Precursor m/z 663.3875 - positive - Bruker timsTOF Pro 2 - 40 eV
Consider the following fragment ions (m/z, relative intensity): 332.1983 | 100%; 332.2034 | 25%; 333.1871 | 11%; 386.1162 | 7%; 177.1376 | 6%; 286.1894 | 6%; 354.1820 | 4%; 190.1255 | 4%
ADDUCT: [2M+H]+
FORMULA: C18H25N3O3
FRAGMENTS: 332.1983 C18H26N3O3+; 286.1894 C17H24N3O+; 177.1376 C11H17N2+
SMILES: Cc1cccc(N2CCN(C(=O)CN3CCCC3C(=O)O)CC2)c1
NAME: 1-{2-[4-(3-methylphenyl)piperazin-1-yl]-2-oxoethyl}pyrrolidine-2-carboxylic acid
